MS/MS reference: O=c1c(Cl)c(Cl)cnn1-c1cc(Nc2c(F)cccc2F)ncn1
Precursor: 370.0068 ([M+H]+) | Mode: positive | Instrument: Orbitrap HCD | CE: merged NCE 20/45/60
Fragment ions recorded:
large: 152.0306 163.9777 179.0416 180.0256 190.9884 370.0068
medium: 155.0116 164.9617
small: 159.0356 177.0460 191.9722
